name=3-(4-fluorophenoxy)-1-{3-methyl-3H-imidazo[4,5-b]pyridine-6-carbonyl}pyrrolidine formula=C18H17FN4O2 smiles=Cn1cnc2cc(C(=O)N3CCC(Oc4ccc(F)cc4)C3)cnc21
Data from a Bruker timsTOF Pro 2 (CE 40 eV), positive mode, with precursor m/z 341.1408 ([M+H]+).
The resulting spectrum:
tall (> 30 %) at m/z 189.078.
medium (5–30 %) at m/z 133.064 160.051 229.109 341.140.
short (≤ 5 %) at m/z 162.066.
